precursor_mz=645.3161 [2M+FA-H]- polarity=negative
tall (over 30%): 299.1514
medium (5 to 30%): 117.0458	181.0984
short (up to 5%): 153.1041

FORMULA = C16H20N4O2
FRAGMENTS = 299.1514 C16H19N4O2-, 181.0984 C9H13N2O2-, 117.0458 C7H5N2-
SMILES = CCC1(CC)CNC(=O)C1NC(=O)c1c[nH]c2ncccc12
INSTRUMENT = Bruker timsTOF Pro 2
COLLISION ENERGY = 60 eV
CCS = 244.1
